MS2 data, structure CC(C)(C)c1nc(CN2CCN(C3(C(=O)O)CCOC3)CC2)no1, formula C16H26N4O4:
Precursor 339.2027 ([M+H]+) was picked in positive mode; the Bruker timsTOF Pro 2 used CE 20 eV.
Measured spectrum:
Major, >30%: 213.1237 [C10H17N2O3+] 339.2035 [C16H27N4O4+]
Moderate, 5-30%: 98.0840 [C5H10N2+] 197.0924 [C9H13N2O3+] 293.1971 [C15H25N4O2+]
CCS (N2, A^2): 185.7
